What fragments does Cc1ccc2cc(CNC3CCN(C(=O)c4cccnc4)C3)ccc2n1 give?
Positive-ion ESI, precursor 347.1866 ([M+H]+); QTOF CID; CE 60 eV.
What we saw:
128.0615 (11), 129.0706 (8), 141.0587 (12), 144.0820 (6), 154.0662 (11), 155.0739 (7), 156.0816 (100), 157.0889 (32)
